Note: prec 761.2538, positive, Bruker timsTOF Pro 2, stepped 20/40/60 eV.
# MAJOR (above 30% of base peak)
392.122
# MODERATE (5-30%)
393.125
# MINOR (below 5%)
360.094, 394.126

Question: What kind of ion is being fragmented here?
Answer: [2M+Na]+
Question: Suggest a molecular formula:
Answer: C19H19N3O5
Question: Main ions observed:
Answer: 392.122 C19H19N3NaO5+
